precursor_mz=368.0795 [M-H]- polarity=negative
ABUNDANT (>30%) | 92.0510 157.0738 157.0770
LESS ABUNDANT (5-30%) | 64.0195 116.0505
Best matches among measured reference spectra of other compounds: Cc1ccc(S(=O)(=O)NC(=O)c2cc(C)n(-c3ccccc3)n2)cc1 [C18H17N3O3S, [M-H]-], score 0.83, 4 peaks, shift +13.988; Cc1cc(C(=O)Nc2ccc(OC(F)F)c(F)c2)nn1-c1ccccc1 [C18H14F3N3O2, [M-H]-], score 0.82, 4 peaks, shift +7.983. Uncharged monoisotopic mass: 369.0880. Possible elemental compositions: C9H22ClFN3O7P (0.0 ppm), C9H13F6N5O4 (-1.1 ppm), C19H16ClN3O3 (-3.4 ppm), C10H17F2N7O2S2 (+3.9 ppm); 124 CHNOPSFCl formulas within 10 ppm. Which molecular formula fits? C19H16ClN3O3. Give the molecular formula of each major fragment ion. 157.0770 C10H9N2-, 92.0510 C6H6N-, 64.0195 C4H2N-. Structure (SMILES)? c1c(NC(=O)c2cc(C)n(-c3ccccc3)n2)ccc(C(=O)OC)c1Cl. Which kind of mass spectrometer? Bruker timsTOF Pro 2. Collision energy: 40 eV. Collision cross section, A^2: 199.1.
